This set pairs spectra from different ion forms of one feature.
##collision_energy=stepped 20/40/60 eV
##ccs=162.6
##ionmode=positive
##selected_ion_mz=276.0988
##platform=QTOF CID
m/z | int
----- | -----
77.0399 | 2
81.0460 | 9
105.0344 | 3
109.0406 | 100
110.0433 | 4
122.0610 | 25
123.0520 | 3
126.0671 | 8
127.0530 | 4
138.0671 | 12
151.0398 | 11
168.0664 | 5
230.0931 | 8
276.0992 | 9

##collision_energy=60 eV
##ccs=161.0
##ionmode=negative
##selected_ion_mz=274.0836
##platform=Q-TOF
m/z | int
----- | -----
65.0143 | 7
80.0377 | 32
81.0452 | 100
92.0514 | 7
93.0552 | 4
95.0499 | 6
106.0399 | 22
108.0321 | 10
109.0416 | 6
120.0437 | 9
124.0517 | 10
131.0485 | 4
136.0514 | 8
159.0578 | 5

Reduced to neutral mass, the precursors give 275.0915 from 276.0988 as [M+H]+, 275.0909 from 274.0836 as [M-H]-.
1. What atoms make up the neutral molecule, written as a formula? C13H13N3O4
2. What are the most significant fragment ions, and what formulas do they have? from the [M-H]- precursor, 136.0514 C6H6N3O-; 124.0517 C5H6N3O-; 92.0514 C6H6N-; 81.0452 C4H5N2-; 80.0377 C4H4N2-
3. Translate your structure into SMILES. Cc1ncc(C(=O)N2CCc3occc3C2C(=O)O)[nH]1
